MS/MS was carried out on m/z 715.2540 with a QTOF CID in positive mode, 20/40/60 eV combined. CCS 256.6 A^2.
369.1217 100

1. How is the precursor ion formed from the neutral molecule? [2M+Na]+
2. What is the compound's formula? C21H18N2O3
